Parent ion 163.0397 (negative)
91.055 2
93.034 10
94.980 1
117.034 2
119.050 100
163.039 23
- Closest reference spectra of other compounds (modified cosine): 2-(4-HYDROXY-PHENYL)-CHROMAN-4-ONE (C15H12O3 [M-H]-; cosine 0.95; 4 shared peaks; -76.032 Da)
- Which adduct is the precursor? [M-H]-
- Candidate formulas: C7H10F2S (-0.9 ppm), C9H8O3 (-2.2 ppm), C4H9ClN4O (+3.0 ppm)
- Empirical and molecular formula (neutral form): C9H8O3
- Which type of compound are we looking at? Cinnamic acids and derivatives / Hydroxycinnamic acids and derivatives
- Record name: p-coumaric acid
- Any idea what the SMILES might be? O=C(O)C=Cc1ccc(O)cc1
- Which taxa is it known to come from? Olea europaea, Vitis vinifera, Malus pumila, among others
- MS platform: Orbitrap ID-X
- Collision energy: merged NCE 20/30/60
